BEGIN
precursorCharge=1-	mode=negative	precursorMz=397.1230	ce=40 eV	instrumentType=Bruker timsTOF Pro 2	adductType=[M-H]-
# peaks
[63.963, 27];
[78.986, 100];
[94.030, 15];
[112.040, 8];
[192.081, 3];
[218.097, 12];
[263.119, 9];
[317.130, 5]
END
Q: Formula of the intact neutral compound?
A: C21H22N2O4S
Q: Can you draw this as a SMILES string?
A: O=C(CCc1c(-c2ccccc2)[nH]c2ccccc12)NC1CS(=O)(=O)CC1O
